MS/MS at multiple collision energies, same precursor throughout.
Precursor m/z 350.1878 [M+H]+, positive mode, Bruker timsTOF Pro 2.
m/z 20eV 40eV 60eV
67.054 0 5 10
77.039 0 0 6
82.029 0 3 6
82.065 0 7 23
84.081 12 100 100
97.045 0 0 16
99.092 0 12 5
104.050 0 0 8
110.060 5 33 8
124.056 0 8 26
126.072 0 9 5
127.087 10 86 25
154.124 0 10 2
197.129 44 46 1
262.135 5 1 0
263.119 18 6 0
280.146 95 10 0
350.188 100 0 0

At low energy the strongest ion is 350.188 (C18H25FN3O3+), but at high energy 84.081 (C5H10N+) outgrows it.
Question: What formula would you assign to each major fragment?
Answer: 280.146 C14H19FN3O2+, 263.119 C14H16FN2O2+, 127.087 C6H11N2O+, 124.056 C7H7FN+, 110.060 C6H8NO+, 99.092 C5H11N2+, 97.045 C6H6F+, 84.081 C5H10N+
Question: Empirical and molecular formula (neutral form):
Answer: C18H24FN3O3
Question: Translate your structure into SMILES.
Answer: Cc1ccc(F)c(NC(=O)C(=O)N2CCCC(NC(=O)C(C)C)C2)c1
